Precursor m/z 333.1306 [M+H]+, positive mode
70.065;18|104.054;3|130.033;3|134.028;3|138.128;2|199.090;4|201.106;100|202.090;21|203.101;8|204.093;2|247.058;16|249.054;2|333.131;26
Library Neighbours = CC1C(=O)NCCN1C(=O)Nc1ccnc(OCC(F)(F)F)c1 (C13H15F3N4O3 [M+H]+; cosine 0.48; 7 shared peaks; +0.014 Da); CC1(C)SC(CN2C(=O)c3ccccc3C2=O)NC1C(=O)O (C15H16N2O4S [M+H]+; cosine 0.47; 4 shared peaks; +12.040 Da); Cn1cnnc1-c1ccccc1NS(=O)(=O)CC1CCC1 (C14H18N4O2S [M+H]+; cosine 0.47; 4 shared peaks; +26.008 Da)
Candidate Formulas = C14H24N2O3S2 (+1.5 ppm), C13H20N2O8 (+4.1 ppm), C16H22F2O3S (-7.4 ppm); 69 CHNOPSFCl formulas within 10 ppm
Formula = C14H24N2O3S2
Fragments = 247.058 C9H15N2O2S2+, 202.090 C9H16NO2S+, 201.106 C9H17N2OS+, 199.090 C9H15N2OS+, 70.065 C4H8N+
Smiles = O=C(C1CCCN1S(=O)(=O)C1CCCC1)N1CCSCC1
Instrument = Bruker timsTOF Pro 2
Collision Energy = 20 eV
Ccs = 173.6
